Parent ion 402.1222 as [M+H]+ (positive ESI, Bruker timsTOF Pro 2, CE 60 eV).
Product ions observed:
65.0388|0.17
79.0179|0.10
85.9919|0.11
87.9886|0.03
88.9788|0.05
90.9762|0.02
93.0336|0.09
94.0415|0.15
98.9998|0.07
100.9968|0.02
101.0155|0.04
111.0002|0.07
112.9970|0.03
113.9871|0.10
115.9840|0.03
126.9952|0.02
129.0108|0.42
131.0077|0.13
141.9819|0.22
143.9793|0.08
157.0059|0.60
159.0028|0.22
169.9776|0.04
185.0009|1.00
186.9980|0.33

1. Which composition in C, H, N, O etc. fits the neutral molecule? C20H20ClN3O4
2. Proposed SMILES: CCOc1c(Cl)cc(C(=O)NC(C)c2noc(-c3ccccc3)n2)cc1OC
